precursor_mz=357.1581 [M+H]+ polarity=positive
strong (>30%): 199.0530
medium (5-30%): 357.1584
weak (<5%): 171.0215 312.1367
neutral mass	356.1503
formula	C17H25ClN2O4
fragments	199.0530 C10H12ClO2+
name	1-[(3-chloro-5-ethoxy-4-methoxyphenyl)methyl]-2-(methoxymethyl)pyrrolidine-2-carboxamide
smiles	c1(Cl)cc(CN2CCCC2(COC)C(N)=O)cc(OCC)c1OC
instrument	Bruker timsTOF Pro 2
collision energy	20 eV
ccs	187.1
